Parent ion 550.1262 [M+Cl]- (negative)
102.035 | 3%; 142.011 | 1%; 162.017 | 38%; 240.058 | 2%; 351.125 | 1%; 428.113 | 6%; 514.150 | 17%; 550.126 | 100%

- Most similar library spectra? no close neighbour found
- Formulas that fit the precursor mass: C14H32ClF2N7O5S2 (+1.0 ppm), C26H25N7OS2 (+1.2 ppm), C15H35Cl2N5O8S (-3.0 ppm), C27H25ClF3N3O2 (-3.8 ppm); 207 CHNOPSFCl formulas within 5 ppm
- Which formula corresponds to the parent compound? C27H25ClF3N3O2
- Composition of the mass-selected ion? C27H25Cl2F3N3O2-
- Annotated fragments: 514.150 C27H24ClF3N3O2-, 162.017 C6H3F3NO-, 102.035 C7H4N-
- Neutral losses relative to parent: ClH (hydrogen chloride) to 514.150
- Any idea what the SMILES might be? c1cc(C(F)(F)F)cnc1OC(C)(C)C(=O)NC(C)C(Cc1ccc(Cl)cc1)c1cccc(C#N)c1
- Instrument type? Orbitrap ID-X
- CE: merged NCE 15/20/60
